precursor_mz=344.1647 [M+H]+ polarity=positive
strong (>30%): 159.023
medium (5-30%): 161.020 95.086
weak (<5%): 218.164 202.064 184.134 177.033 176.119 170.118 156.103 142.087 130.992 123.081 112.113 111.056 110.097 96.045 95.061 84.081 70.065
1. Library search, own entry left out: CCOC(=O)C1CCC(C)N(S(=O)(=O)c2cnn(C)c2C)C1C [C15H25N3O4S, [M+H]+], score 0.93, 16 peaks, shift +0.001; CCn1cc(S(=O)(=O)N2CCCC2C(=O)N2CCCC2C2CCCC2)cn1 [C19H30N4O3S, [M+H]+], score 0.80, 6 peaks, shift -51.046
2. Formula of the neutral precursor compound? C15H25N3O4S
3. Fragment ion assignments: 202.064 C7H12N3O2S+; 95.086 C7H11+; 70.065 C4H8N+
4. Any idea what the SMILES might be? CCOC(=O)C1CCC(C)N(S(=O)(=O)c2cnn(CC)c2)C1C
5. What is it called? rac-ethyl (2R,3R,6S)-1-[(1-ethyl-1H-pyrazol-4-yl)sulfonyl]-2,6-dimethylpiperidine-3-carboxylate
6. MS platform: Bruker timsTOF Pro 2
7. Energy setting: 40 eV
8. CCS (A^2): 175.2
